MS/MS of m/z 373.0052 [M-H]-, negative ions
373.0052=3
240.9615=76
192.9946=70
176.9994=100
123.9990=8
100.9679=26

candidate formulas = C13H9F3N4O2S2 (+1.5 ppm), C17H9Cl2FN4O (-3.4 ppm), C15H12F2O5S2 (+8.2 ppm); 199 CHNOPSFCl formulas within 10 ppm
formula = C13H9F3N4O2S2
precursor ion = C13H8F3N4O2S2-
smiles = O=S(=O)(Nc1nnc2ccccn12)c1ccc(SC(F)(F)F)cc1
instrument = Bruker timsTOF Pro 2
collision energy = 40 eV
ccs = 178.6
